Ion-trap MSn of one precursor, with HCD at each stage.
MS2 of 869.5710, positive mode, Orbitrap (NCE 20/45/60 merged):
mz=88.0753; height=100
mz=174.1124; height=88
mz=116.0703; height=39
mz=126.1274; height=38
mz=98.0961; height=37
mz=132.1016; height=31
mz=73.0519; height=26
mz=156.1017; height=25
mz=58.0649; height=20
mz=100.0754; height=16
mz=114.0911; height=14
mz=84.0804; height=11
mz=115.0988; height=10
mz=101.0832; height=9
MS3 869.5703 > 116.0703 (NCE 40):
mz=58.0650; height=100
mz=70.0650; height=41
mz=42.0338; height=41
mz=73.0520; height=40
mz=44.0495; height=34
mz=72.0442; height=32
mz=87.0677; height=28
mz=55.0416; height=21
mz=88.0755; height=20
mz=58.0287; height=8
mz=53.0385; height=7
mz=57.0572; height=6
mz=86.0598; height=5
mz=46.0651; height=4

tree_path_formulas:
C46H81N2O13+ -(C41H71NO11)-> C5H10NO2+
Fragmented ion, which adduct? [M+H]+. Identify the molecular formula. C46H80N2O13. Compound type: Organic oxygen compounds > Organooxygen compounds > Carbohydrates and carbohydrate conjugates. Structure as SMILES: CCC1OC(=O)CC(O)C(C)C(OC2OC(C)C(O)C(N(C)C)C2O)C(CCN2CC(C)CC(C)C2)CC(C)C(=O)C=CC(C)=CC1COC1OC(C)C(O)C(OC)C1OC. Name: Tilmicosin.
